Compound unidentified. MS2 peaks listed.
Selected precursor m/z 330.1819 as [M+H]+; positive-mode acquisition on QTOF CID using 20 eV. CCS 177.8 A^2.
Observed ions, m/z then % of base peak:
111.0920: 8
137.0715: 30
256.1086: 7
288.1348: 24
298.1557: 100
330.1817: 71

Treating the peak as [M+H]+ leaves a neutral of 330.1819 - 1.0073 = 329.1746 Da.
35 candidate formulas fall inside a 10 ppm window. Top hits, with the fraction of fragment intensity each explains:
C11H23N9OS 0.0 ppm, 100%
C9H25FN7O3P +1.7 ppm, 82%
C18H23N3O3 +2.1 ppm, 100%
C13H24ClN7O +4.7 ppm, 100%
C12H24N7O2P +5.2 ppm, 100%
Fragment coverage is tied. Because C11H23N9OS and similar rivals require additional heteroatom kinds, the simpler C18H23N3O3 is chosen (+2.1 ppm; RDBE 9).
Candidate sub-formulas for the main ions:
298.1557 C17H20N3O2+, loss of methanol (CH4O)
288.1348 C15H18N3O3+, loss of propene (C3H6)
256.1086 C14H14N3O2+, loss of C4H10O
137.0715 C7H9N2O+, loss of C11H15NO2
111.0920 C6H11N2+, loss of C12H13NO3
Proposed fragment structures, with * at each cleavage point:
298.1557 *C(=O)c1ccc(C(C)C)c(NC(=O)c2c(C)nn(C)c2C)c1
288.1348 *c1ccc(C(=O)OC)cc1NC(=O)c1c(C)nn(C)c1C
256.1086 *C(=O)c1ccc(*)c(NC(=O)c2c(C)nn(C)c2C)c1
137.0715 *C(=O)c1c(C)nn(C)c1C
All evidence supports C18H23N3O3 with the connectivity COC(=O)c1ccc(C(C)C)c(NC(=O)c2c(C)nn(C)c2C)c1.
